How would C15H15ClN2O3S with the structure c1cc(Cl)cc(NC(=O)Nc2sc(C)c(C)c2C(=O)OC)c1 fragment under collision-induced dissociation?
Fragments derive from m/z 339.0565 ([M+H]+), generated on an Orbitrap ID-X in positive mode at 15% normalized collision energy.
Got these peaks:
154.0320 (100) "C7H8NOS+" / 180.0114 (8) "C8H6NO2S+" / 186.0583 (85) "C8H12NO2S+" / 212.0376 (18) "C9H10NO3S+" / 243.1124 (3) / 307.0303 (62) "C14H12ClN2O2S+" / 339.0560 (11) "C15H16ClN2O3S+"
